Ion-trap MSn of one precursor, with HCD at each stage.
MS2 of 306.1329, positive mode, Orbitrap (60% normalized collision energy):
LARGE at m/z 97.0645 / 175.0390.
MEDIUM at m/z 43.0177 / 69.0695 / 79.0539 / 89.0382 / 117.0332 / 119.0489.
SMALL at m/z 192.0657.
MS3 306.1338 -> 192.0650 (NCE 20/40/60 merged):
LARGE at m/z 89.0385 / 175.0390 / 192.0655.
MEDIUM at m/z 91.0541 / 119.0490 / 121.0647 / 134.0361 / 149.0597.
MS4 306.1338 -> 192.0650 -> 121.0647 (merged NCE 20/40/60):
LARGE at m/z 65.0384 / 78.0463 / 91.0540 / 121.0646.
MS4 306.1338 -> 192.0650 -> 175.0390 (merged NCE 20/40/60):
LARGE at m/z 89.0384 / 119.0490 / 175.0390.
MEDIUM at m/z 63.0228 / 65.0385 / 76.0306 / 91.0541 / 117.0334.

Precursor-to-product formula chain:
C16H20NO5+ -(C6H10O2)-> C10H10NO3+ -(C2HNO2)-> C8H9O+
C16H20NO5+ -(C6H10O2)-> C10H10NO3+ -(H3N)-> C10H7O3+
Ion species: [M+H]+
Anyone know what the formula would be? C16H19NO5
Proposed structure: C1CC(O)(CNC(=O)c2cc3cccc(OC)c3o2)CCO1
